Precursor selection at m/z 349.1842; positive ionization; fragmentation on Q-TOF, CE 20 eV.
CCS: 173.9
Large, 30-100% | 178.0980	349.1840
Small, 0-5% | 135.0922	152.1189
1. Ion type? [M+H]+
2. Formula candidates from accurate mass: C10H24ClF3N8 (+1.3 ppm), C18H22F2N4O (+2.2 ppm), C10H21FN10O3 (-3.7 ppm), C14H29N4O2PS (+5.9 ppm); 44 CHNOPSFCl formulas within 10 ppm
3. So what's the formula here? C18H22F2N4O
4. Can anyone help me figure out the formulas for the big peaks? 178.0980 C9H12N3O+
5. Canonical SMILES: CC(CNC(=O)N1CCC(c2c[nH]cn2)CC1)c1ccc(F)cc1F
